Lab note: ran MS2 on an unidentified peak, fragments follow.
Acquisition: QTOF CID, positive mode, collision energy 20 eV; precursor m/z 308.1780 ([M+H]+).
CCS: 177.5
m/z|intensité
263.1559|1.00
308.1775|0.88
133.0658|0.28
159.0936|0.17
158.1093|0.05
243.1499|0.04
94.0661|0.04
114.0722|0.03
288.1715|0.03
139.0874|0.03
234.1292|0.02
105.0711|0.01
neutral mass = 307.1696
formula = C16H22FN3O2
smiles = Cc1cc(C)cc(C(=O)NCC2CC(F)CN2CC(N)=O)c1
